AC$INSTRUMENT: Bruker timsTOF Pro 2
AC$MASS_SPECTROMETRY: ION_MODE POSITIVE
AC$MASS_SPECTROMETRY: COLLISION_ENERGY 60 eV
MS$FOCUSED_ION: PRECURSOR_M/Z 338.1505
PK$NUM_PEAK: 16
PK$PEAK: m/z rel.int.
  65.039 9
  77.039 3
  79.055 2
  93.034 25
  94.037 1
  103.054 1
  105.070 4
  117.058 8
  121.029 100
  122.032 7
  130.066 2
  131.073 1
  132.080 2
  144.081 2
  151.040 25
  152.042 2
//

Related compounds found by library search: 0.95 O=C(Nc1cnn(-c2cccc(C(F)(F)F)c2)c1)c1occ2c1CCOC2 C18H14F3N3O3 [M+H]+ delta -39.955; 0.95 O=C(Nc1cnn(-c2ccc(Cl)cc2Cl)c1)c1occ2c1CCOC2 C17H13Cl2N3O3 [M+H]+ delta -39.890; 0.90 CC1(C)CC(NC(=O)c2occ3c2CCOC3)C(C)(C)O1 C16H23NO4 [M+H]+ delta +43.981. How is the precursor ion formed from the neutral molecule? [M+H]+. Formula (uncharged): C19H19N3O3. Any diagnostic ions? 77.039 = phenyl. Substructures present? amide; benzene ring; furan; pyrazole. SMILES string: Cc1ccc(-n2cc(NC(=O)c3occ4c3CCOC4)cn2)c(C)c1.
